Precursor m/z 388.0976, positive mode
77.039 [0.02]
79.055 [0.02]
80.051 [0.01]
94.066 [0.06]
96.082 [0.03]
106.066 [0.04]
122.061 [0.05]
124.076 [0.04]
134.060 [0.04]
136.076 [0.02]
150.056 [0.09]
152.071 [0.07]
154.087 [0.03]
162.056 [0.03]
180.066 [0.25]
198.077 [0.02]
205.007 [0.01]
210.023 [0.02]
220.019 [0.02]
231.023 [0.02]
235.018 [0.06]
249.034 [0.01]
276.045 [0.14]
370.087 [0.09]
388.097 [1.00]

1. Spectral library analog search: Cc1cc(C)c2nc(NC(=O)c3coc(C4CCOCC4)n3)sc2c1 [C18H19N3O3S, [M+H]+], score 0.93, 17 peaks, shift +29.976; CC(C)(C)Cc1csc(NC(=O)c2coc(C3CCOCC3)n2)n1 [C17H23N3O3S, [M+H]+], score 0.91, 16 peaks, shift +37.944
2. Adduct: [M+H]+
3. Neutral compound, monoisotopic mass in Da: 387.0889
4. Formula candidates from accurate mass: C11H14F5N7OS (+0.7 ppm), C14H13F4N7S (+3.6 ppm), C18H17N3O5S (+3.7 ppm), C18H14FN3O6 (+9.5 ppm); 159 CHNOPSFCl formulas within 10 ppm
5. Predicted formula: C18H17N3O5S
6. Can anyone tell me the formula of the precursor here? C18H18N3O5S+
7. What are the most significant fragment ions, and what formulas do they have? 370.087 C18H16N3O4S+, 276.045 C12H10N3O3S+, 180.066 C9H10NO3+, 152.071 C8H10NO2+, 150.056 C8H8NO2+, 124.076 C7H10NO+, 122.061 C7H8NO+, 94.066 C6H8N+
8. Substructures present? amide, benzene ring, thiazole
9. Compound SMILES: o1cc(C(=O)Nc2nc3cc4c(cc3s2)OCCO4)nc1C1CCOCC1
10. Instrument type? Bruker timsTOF Pro 2
11. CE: 20/40/60 eV combined
12. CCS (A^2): 196.4
